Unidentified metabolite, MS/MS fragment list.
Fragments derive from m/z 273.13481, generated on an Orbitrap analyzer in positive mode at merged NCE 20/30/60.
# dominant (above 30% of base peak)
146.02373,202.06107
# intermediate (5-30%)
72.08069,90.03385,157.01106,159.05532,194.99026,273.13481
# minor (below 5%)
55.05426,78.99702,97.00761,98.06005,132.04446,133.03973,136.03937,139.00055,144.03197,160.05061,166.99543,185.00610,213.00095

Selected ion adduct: [M+H]+
Monoisotopic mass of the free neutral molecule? 272.1273
Annotated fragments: 202.06107 C10H8N3O2+, 159.05532 C9H7N2O+, 144.03197 C8H4N2O+, 90.03385 C6H4N+, 72.08069 C4H10N+
Molecular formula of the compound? C14H16N4O2
In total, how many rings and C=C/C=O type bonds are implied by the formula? 9
Which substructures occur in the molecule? urea, benzene ring, pyrrolidine
Structure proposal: Cc1nnc(-c2ccc(NC(=O)N3CCCC3)cc2)o1
